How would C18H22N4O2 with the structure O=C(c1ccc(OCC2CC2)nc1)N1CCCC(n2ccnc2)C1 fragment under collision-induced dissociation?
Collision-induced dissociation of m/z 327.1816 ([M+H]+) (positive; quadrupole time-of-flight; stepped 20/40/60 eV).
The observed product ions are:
122.0244 [1.00] C6H4NO2+;
176.0713 [0.53] C10H10NO2+;
327.1818 [0.45] C18H23N4O2+;
259.1442 [0.25] C15H19N2O2+;
94.0291 [0.15] C5H4NO+;
273.1345 [0.15] C14H17N4O2+;
205.0976 [0.15] C11H13N2O2+;
84.0810 [0.11] C5H10N+
